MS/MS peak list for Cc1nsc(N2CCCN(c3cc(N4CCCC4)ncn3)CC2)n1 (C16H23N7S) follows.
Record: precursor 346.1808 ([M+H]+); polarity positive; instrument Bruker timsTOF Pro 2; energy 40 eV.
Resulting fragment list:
peakList = {101.018: (5, "C3H5N2S+"), 113.017: (3, "C4H5N2S+"), 115.033: 8, 128.028: (4, "C4H6N3S+"), 141.049: (4, "C6H9N2S+"), 154.044: (4, "C6H8N3S+"), 156.060: (23, "C6H10N3S+"), 165.114: (5, "C8H13N4+"), 177.114: (33, "C9H13N4+"), 182.076: (6, "C8H12N3S+"), 189.115: (3, "C10H13N4+"), 191.130: (20, "C10H15N4+"), 193.146: (5, "C10H17N4+"), 203.130: (23, "C11H15N4+"), 205.146: (100, "C11H17N4+"), 231.161: (14, "C13H19N4+"), 246.172: (28, "C13H20N5+"), 273.183: 16, 288.128: 4, 346.181: (26, "C16H24N7S+")}
CCS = 175.3
